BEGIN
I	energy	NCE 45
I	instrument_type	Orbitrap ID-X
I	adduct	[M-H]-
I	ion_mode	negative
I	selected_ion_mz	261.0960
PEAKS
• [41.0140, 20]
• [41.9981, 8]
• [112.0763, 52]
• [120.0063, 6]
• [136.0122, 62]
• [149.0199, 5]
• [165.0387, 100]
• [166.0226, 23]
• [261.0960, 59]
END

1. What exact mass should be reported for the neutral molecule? 262.1041
2. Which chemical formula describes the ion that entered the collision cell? C10H12F3N4O-
3. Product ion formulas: 165.0387 C4H4F3N4-, 136.0122 C3HF3N3-, 112.0763 C6H10NO-, 41.9981 CNO-
4. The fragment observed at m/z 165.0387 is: C4H4F3N4-
5. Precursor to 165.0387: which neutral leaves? C6H8O
6. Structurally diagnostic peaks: 41.9981 = cyanate
7. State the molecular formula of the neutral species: C10H13F3N4O
8. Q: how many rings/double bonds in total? 5
9. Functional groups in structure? amide; trifluoromethyl
10. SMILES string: O=C(NCc1nc(C(F)(F)F)n[nH]1)C1CCCC1
